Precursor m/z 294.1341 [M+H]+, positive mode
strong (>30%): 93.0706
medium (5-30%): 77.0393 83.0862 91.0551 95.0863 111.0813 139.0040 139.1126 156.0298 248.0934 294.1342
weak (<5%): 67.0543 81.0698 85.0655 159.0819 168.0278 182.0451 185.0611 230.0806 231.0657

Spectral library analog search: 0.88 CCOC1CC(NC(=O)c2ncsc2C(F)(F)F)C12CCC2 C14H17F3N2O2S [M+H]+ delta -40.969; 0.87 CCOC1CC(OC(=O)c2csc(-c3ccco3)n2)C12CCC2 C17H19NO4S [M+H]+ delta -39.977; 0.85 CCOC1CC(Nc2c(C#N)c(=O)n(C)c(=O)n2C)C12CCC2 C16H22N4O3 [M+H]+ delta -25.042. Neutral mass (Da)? 293.1263. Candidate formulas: C15H19NO5 (+1.7 ppm), C13H21F2NO2S (+2.4 ppm), C13H24FNOS2 (-5.2 ppm); 22 CHNOPSFCl formulas within 10 ppm. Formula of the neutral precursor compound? C15H19NO5. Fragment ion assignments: 156.0298 C6H6NO4+, 111.0813 C7H11O+, 93.0706 C7H9+, 91.0551 C7H7+, 83.0862 C6H11+. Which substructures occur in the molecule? carboxylic acid, amide, furan. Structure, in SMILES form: CCOC1CC(NC(=O)c2ccc(C(=O)O)o2)C12CCC2. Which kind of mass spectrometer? Bruker timsTOF Pro 2. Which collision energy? 20 eV. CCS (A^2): 173.9.
